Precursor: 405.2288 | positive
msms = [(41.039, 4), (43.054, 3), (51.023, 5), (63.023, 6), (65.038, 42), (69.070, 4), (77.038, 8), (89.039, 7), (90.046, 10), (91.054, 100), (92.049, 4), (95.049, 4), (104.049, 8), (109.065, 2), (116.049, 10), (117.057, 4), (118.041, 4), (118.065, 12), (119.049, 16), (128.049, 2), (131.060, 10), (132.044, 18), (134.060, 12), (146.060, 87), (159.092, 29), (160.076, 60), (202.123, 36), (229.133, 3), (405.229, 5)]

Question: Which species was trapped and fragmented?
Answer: [M+H]+
Question: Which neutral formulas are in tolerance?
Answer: C24H28N4O2 (+0.7 ppm), C18H34Cl2N6 (-1.7 ppm), C16H32N6O4S (+2.3 ppm), C19H28F4N4O (+4.0 ppm); 41 CHNOPSFCl formulas within 5 ppm
Question: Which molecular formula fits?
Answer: C24H28N4O2
Question: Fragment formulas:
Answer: 202.123 C13H16NO+; 160.076 C10H10NO+; 159.092 C10H11N2+; 146.060 C9H8NO+; 132.044 C8H6NO+; 119.049 C8H7O+; 91.054 C7H7+; 65.038 C5H5+
Question: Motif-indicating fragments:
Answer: 91.054 = benzyl/tropylium
Question: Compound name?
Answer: N-[3-(1H-benzimidazol-2-yl)propyl]-4-methyl-2-(1-oxo-1,3-dihydro-2H-isoindol-2-yl)pentanamide
Question: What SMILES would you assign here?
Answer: CC(C)CC(C(=O)NCCCc1nc2ccccc2[nH]1)N1Cc2ccccc2C1=O
Question: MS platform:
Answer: Orbitrap ID-X, MSn scans merged into one pseudo-MS2
Question: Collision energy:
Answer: merged NCE 20/30/40/45/60
